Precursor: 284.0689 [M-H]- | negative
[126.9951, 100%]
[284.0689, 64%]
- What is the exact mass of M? 285.0768
- Top-ranked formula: C13H16ClNO4
- Please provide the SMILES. O=C(O)c1ccc(OCCN2CCOCC2)c(Cl)c1
- Instrument: Orbitrap ID-X
- Energy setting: 20% (normalized)
